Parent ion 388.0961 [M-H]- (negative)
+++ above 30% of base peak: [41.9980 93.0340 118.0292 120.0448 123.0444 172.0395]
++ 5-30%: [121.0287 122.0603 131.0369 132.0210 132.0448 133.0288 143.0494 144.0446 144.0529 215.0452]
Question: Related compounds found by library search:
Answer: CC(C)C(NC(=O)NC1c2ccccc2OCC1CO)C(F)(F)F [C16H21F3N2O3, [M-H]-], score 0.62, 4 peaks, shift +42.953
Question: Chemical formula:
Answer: C18H19N3O5S
Question: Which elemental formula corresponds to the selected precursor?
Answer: C18H18N3O5S-
Question: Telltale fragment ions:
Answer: 41.9980 = cyanate
Question: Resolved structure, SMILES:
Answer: CC=CC1=C(C(=O)O)N2C(=O)C(NC(=O)C(N)c3ccc(O)cc3)C2SC1
Question: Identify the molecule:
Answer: Cefprozil
Question: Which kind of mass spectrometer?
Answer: Orbitrap ID-X
Question: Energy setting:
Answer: NCE 60%
